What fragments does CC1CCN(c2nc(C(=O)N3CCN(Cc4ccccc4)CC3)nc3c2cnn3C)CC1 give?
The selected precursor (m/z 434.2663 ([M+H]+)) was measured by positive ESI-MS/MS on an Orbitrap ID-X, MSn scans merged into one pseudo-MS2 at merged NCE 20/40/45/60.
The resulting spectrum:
|Mass|Intensity|annotation|
|:---|:---|:---|
|55.054|3|C4H7+|
|65.038|8|C5H5+|
|91.054|63|C7H7+|
|98.096|3|C6H12N+|
|148.061|4|C6H6N5+|
|178.072|3||
|230.140|4|C12H16N5+|
|246.135|2|C12H16N5O+|
|248.150|42||
|257.151|3|C13H17N6+|
|301.177|28|C15H21N6O+|
|327.192|4|C17H23N6O+|
|342.203|12|C17H24N7O+|
|391.223|7|C22H27N6O+|
|416.255|11|C24H30N7+|
|434.266|100|C24H32N7O+|
